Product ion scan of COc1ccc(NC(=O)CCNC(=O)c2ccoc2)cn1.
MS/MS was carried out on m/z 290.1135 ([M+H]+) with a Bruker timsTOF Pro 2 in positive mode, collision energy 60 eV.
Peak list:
 Product m/z    INTENSITY   Annotation
======================================
      95.013        1.000      C5H3O2+
     110.048        0.371     C5H6N2O+
      82.053        0.089      C4H6N2+
     125.071        0.051     C6H9N2O+
      93.045        0.031      C5H5N2+
     109.040        0.030     C5H5N2O+
     147.056        0.029     C8H7N2O+
      67.018        0.027       C4H3O+
Ion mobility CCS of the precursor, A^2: 167.7
